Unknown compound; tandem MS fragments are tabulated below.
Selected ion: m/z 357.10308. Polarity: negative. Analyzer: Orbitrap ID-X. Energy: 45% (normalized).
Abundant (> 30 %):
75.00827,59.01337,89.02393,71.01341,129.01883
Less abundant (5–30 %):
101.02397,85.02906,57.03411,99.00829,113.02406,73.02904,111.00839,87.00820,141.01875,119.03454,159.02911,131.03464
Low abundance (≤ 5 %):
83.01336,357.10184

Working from [M-H]-: M = 357.10308 + 1.0073 = 358.1104 Da.
Considering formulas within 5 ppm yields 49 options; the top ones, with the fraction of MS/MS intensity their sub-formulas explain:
C12H21F2N2O6P -0.5 ppm, 100%
C11H17F3N4O6 +0.9 ppm, 100%
C13H21ClF2N2O5 -1.0 ppm, 100%
C13H23FO8S +1.6 ppm, 100%
C12H22O12 -2.1 ppm, 97%
Tie-break: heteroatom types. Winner C12H22O12 (-2.1 ppm, RDBE 2); runner-up C11H17F3N4O6 needs more element kinds.
Top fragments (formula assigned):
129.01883 C5H5O4-, loss of C7H16O8
101.02397 C4H5O3-, loss of C8H16O9
89.02393 C3H5O3-, loss of C9H16O9
85.02906 C4H5O2-, loss of C8H16O10
75.00827 C2H3O3-, loss of C10H18O9
71.01341 C3H3O2-, loss of C9H18O10
59.01337 C2H3O2-, loss of C10H18O10; acetate or sugar cross-ring ion
Bond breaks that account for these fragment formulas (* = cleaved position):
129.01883 *C1OC(*)C(O)C(O)C1O
75.00827 *C(O)C(=O)O
59.01337 *C(O)CO
The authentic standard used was Lactobionic acid, C12H22O12, SMILES O=C(O)C(O)C(O)C(OC1OC(CO)C(O)C(O)C1O)C(O)CO.
Likely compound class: Fatty acyl glycosides
